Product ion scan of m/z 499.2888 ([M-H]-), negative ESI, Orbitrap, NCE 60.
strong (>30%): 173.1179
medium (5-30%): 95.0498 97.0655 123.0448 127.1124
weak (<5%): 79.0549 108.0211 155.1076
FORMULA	C26H44O9
FRAGMENTS	173.1179 C9H17O3-, 127.1124 C8H15O-, 123.0448 C7H7O2-, 97.0655 C6H9O-, 95.0498 C6H7O-
CLASS	Fatty Acyls / Fatty acids and conjugates
SMILES	CC(=CC(=O)OCCCCCCCCC(=O)O)CC1OCC(CC2OC2C(C)C(C)O)C(O)C1O
NAME	Mupirocin
MAIN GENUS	Pseudomonas
